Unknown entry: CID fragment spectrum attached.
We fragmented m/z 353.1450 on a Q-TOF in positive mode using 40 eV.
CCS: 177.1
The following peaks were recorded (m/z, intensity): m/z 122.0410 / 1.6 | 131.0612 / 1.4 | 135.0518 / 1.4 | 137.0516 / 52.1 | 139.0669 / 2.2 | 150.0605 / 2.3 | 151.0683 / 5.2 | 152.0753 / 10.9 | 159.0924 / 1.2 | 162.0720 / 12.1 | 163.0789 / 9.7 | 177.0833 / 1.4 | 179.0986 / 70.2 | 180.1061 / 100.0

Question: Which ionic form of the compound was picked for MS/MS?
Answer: [M+H]+
Question: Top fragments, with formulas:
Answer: 179.0986 C10H12FN2+; 162.0720 C10H9FN+; 137.0516 C7H6FN2+
Question: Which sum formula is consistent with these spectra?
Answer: C16H21FN4O2S
Question: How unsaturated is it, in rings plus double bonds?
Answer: 8
Question: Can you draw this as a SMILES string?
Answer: CC(C)n1cnc(S(=O)(=O)Nc2c(F)cccc2N2CCCC2)c1
